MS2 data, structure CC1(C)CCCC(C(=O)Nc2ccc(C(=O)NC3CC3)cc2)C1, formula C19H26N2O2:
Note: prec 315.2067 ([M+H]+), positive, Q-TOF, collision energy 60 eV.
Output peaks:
big peaks, 30-100%	120.0445 [C7H6NO+] / 92.0495 [C6H6N+]
mid-size peaks, 5-30%	69.0695 [C5H9+] / 65.0382 [C5H5+]
